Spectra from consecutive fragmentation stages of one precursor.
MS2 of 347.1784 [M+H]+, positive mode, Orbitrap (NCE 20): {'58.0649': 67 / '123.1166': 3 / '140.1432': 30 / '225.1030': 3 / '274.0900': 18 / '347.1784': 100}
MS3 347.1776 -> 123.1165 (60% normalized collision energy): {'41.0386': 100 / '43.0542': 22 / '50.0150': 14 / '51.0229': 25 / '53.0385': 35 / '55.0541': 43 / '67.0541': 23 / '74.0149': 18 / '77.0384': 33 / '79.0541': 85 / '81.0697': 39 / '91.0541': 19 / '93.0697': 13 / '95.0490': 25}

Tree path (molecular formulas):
C19H27N2O2S+ -(C10H12N2O2S)-> C9H15+
{"formula": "C19H26N2O2S", "smiles": "CC1(C)CC(NS(=O)(=O)c2cccc3ccccc23)CC(C)(C)N1"}
